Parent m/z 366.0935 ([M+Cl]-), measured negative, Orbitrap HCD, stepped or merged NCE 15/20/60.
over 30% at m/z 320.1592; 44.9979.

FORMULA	C18H21NO3S
SMILES	CCSc1ccccc1C(=O)NCC1(O)CCCc2occc21
